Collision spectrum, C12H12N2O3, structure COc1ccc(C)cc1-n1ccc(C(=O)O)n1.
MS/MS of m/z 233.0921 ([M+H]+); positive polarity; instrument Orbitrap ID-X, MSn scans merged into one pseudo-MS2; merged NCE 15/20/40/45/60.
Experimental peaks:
90.0463:11 116.0494:10 117.0573:13 129.0446:22 143.0603:40 144.0682:10 157.0396:11 172.0631:21 200.0580:28 215.0815:67 218.0686:34 233.0919:100
